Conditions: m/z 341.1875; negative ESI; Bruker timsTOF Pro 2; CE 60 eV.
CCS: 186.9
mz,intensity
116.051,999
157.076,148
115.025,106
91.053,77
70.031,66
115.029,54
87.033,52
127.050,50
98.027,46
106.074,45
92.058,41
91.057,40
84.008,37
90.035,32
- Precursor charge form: [M-H]-
- Candidate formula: C20H26N2O3
- Name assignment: 1-[bis(2-methylphenyl)methyl]-3-[(2R)-2-hydroxy-3-methoxypropyl]urea
- Can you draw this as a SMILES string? COCC(O)CNC(=O)NC(c1ccccc1C)c1ccccc1C
